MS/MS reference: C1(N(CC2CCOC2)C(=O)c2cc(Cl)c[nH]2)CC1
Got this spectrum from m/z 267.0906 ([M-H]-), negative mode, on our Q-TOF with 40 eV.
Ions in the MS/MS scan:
m/e I(rel)
98.988 24
99.996 100
126.984 9
140.027 9
155.002 31
Ion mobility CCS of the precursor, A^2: 163.1
